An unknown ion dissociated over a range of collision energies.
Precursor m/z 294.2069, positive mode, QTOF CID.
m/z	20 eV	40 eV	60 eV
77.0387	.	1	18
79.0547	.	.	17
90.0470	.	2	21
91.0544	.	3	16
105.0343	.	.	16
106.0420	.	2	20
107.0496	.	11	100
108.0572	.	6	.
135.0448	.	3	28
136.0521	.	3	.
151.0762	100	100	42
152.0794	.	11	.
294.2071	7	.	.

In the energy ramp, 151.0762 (C9H11O2+) starts as the base peak and 107.0496 (C7H7O+) ends as it.
1. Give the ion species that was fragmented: [M+H]+
2. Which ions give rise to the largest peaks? 151.0762 C9H11O2+; 135.0448 C8H7O2+; 107.0496 C7H7O+; 106.0420 C7H6O+; 105.0343 C7H5O+; 91.0544 C7H7+; 90.0470 C7H6+; 79.0547 C6H7+
3. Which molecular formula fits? C17H27NO3
4. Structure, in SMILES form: COc1ccc(CNCC2CCOC2C(C)C)cc1OC
5. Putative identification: [(3,4-dimethoxyphenyl)methyl]({[(2R,3R)-2-(propan-2-yl)oxolan-3-yl]methyl})amine
